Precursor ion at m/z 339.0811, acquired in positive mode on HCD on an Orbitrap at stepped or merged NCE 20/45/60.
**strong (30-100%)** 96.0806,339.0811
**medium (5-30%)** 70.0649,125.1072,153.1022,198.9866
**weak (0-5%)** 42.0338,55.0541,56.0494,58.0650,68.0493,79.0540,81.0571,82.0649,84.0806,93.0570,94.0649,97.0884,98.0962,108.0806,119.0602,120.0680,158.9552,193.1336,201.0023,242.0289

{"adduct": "[M+H]+", "formula": "C14H19BrN4O", "smiles": "O=C1C(N2CC(Cn3cc(Br)cn3)C2)CCN1C1CC1"}
